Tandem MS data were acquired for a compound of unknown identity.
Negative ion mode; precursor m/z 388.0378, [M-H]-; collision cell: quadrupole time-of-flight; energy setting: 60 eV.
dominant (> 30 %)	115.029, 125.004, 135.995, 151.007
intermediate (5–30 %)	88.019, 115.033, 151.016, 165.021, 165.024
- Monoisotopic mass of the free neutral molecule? 389.0446
- Fragment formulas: 151.007 C7H4ClN2-, 135.995 C7H3ClN-, 115.029 C7H3N2-, 88.019 C6H2N-
- Anyone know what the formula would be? C17H13Cl2N5O2
- Proposed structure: Cc1nn(-c2cccc(Cl)c2)nc1C(=O)Nc1ccc(C(N)=O)c(Cl)c1
